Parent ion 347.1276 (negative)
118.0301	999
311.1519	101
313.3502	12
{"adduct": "[M+Cl]-", "candidate_formulas": "C14H24ClF3N2 (+0.6 ppm), C17H20N4O2 (-1.4 ppm), C9H22ClFN8O (-2.3 ppm), C16H24O6 (+2.9 ppm), C16H25ClN2O2 (-7.2 ppm); 29 CHNOPSFCl formulas within 10 ppm", "formula": "C17H20N4O2", "fragments": "311.1519 C17H19N4O2-; 118.0301 C7H4NO-", "smiles": "COC1CC(c2ncc[nH]2)N(CCOc2ccc(C#N)cc2)C1", "instrument": "Bruker timsTOF Pro 2", "collision_energy": "20 eV", "ccs": "259.4"}
